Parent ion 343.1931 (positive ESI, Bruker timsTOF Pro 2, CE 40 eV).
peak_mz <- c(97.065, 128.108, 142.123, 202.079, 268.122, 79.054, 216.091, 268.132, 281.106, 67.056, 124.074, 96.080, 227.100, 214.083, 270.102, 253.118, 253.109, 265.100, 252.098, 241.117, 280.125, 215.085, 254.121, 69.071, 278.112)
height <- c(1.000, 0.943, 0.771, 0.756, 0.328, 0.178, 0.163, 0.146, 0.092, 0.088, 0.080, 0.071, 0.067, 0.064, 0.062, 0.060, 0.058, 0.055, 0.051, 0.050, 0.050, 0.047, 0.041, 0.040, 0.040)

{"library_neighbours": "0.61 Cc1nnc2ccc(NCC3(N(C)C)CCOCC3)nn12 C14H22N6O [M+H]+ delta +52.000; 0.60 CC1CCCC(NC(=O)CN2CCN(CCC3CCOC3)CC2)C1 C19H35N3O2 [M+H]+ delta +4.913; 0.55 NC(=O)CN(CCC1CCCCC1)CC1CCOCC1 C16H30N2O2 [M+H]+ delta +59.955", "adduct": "[M+H]+", "neutral_mass": "342.1856", "candidate_formulas": "C19H23FN4O (+0.7 ppm), C15H28F2O6 (+1.3 ppm), C21H26O4 (+7.9 ppm); 42 CHNOPSFCl formulas within 10 ppm", "formula": "C19H23FN4O", "groups": "tertiary amine, nitrile, benzene ring, pyridine, aryl fluoride", "smiles": "C1CC(CNc2c(C#N)cnc3c(C)cc(F)cc23)(N(C)C)CCO1"}
